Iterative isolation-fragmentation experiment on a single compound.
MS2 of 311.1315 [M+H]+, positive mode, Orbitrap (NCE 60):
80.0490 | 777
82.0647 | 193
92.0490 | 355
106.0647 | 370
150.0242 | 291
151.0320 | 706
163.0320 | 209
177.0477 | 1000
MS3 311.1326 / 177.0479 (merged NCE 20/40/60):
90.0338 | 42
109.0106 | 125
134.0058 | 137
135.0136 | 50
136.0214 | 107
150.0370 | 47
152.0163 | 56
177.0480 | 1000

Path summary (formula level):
C17H19N4S+, minus C8H10N2 gives C9H9N2S+
{"formula": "C17H18N4S", "smiles": "c1ccc2c(N3CCN(Cc4ccncc4)CC3)nsc2c1", "name": "3-{4-[(pyridin-4-yl)methyl]piperazin-1-yl}-1,2-benzothiazole"}
